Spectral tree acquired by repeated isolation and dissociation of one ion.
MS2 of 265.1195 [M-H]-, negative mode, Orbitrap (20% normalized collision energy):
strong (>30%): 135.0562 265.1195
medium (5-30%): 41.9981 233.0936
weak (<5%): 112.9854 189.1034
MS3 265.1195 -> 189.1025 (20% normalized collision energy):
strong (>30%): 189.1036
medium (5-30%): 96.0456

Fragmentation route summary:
C13H17N2O4- -(C2H4O3)-> C11H13N2O-
Formula	C13H18N2O4
Smiles	COCC(C)(CC(=O)O)NC(=O)c1cccc(C)n1
